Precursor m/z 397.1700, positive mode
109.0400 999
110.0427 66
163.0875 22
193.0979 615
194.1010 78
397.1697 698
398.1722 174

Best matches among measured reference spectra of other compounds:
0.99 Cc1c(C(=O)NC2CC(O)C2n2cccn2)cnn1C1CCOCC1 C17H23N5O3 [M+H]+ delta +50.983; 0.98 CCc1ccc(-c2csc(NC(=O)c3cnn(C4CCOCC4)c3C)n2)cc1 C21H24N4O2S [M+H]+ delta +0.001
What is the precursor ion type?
[M+H]+
Neutral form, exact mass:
396.1620
Which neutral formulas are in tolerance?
C14H24N10S2 (+0.1 ppm), C18H31ClFO4P (-1.3 ppm), C21H24N4O2S (+1.8 ppm); 117 CHNOPSFCl formulas within 10 ppm
Which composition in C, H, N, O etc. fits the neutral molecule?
C21H24N4O2S
What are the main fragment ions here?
193.0979 C10H13N2O2+; 109.0400 C5H5N2O+
What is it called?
5-methyl-N-[5-methyl-4-(4-methylphenyl)-1,3-thiazol-2-yl]-1-(oxan-4-yl)-1H-pyrazole-4-carboxamide
Propose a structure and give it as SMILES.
Cc1ccc(-c2nc(NC(=O)c3cnn(C4CCOCC4)c3C)sc2C)cc1
Instrument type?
Bruker timsTOF Pro 2
CE:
stepped 20/40/60 eV
Collision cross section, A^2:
209.1
